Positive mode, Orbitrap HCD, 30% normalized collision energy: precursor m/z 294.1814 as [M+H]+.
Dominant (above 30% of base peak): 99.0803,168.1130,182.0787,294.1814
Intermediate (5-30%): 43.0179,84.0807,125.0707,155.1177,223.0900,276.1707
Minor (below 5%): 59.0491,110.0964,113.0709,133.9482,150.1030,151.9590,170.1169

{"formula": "C15H23N3O3", "smiles": "CC1CC(C)C(C(=O)Nc2cc(C3CCCOC3)[nH]n2)O1"}
